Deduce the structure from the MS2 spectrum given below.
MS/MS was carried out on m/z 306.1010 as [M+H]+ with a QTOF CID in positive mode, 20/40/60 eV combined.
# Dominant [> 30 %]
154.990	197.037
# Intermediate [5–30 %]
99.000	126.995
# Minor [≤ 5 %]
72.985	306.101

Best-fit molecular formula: C15H16ClN3O2
Tentative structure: CC(C)Oc1ccc(C(=O)NCc2cccnn2)c(Cl)c1
